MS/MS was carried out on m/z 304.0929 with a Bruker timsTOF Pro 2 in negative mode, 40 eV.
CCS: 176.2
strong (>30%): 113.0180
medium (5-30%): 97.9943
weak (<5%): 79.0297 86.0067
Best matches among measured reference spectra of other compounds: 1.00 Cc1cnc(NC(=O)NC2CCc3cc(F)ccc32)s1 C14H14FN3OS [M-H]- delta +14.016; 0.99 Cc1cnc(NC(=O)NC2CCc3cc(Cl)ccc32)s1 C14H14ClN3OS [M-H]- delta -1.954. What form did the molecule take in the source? [M-H]-. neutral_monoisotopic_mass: 305.0998. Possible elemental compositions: C15H16FN3OS (+1.2 ppm), C7H21ClN5O4P (-5.9 ppm), C9H18F3N3O3S (-6.3 ppm); 46 CHNOPSFCl formulas within 10 ppm. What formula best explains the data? C15H16FN3OS. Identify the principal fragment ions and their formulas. 113.0180 C4H5N2S-; 97.9943 C3H2N2S-. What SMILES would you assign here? Cc1cnc(NC(=O)NC2CCCc3cc(F)ccc32)s1.
